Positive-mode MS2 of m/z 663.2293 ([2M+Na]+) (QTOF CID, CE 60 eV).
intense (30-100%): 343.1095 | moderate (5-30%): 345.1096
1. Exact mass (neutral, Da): 320.1195
2. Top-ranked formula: C16H20N2O3S
